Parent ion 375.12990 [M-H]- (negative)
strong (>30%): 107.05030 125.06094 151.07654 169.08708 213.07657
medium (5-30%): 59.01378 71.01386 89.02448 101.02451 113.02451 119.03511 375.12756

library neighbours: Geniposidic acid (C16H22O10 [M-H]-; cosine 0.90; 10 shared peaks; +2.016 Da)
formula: C16H24O10
precursor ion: C16H23O10-
diagnostic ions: 113.02451 = hexuronic-acid or hexose ring fragment, 59.01378 = acetate or sugar cross-ring ion
np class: Terpenoids; Monoterpenoids; Iridoids monoterpenoids
name: Mussaenosidic acid
smiles: O(C1OC(CO)C(O)C(O)C1O)C1OC=C(C(=O)O)C2CCC(C)(O)C12
reported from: Cistanche tubulosa, Cistanche phelypaea and others
instrument: Orbitrap ID-X
collision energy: NCE 30
